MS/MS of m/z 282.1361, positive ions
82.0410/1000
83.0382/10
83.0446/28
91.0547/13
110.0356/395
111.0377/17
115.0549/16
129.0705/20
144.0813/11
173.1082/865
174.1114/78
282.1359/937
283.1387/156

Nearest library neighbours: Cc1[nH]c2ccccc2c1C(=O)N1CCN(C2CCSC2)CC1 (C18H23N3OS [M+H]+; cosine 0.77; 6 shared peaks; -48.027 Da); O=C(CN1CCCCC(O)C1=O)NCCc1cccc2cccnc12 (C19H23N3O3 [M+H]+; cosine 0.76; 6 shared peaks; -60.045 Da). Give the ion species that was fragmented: [M+H]+. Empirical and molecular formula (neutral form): C15H15N5O. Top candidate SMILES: C(C(=O)N1CC(C#N)C(c2ccccc2)C1)c1nc[nH]n1. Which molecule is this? (3S,4R)-4-phenyl-1-[2-(1H-1,2,4-triazol-3-yl)acetyl]pyrrolidine-3-carbonitrile. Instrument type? Bruker timsTOF Pro 2. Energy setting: 20/40/60 eV combined.
